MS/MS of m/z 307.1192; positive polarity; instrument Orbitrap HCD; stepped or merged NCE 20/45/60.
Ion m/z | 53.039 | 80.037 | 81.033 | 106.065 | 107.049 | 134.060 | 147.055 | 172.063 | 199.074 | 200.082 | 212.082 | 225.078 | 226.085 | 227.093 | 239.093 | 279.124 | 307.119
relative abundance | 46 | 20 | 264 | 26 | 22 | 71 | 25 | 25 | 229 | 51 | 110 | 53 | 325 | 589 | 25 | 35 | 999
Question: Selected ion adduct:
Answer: [M+H]+
Question: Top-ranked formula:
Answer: C17H14N4O2
Question: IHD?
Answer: 13
Question: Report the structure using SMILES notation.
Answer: n1cc(-c2ccc(O)cc2)n2nc(NCc3ccco3)ccc12
Question: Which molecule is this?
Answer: IRAK inhibitor 2
